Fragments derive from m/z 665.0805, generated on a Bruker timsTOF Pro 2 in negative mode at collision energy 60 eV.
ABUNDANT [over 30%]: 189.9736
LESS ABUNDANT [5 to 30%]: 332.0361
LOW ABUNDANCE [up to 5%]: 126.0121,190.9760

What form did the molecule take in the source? [2M-H]-. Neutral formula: C13H16ClNO5S. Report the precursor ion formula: C26H31Cl2N2O10S2-. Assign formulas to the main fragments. 332.0361 C13H15ClNO5S-, 189.9736 C6H5ClNO2S-. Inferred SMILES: O=C(O)C1(CNS(=O)(=O)c2cccc(Cl)c2)CCOCC1. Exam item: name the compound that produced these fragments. 4-[(3-chlorobenzenesulfonamido)methyl]oxane-4-carboxylic acid.
